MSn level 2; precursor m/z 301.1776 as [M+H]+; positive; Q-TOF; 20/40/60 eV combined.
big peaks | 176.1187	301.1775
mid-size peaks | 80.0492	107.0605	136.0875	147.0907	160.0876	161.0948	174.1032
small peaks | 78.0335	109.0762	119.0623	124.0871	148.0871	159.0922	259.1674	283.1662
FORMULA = C15H20N6O
SMILES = CC(=O)Nc1ccn(C2CCN(c3ncc(C)c(C)n3)C2)n1
